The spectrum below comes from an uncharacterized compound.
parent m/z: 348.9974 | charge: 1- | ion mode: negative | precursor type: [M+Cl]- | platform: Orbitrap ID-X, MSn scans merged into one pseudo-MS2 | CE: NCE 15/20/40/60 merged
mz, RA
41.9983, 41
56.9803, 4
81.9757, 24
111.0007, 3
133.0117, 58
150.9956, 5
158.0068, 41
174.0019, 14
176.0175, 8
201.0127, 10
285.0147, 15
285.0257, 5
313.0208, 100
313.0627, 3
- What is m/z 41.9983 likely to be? CNO-
- Formula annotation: C16H11ClN2OS
- Degrees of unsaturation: 12
- Groups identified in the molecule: amide, benzene ring, thiophene, aryl chloride
- Candidate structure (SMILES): O=C(NN=Cc1cccc(Cl)c1)c1csc2ccccc12
